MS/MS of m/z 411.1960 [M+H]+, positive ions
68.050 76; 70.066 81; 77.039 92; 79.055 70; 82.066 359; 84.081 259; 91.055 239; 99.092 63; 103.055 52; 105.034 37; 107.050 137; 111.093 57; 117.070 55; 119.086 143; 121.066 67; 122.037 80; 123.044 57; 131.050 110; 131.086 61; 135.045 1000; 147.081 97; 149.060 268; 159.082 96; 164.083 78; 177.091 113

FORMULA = C20H30N2O5S
SMILES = CCCS(=O)(=O)NC1CCN(C(=O)COc2cccc3c2OC(C)(C)C3)CC1
INSTRUMENT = Bruker timsTOF Pro 2
COLLISION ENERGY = 60 eV
CCS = 200.0
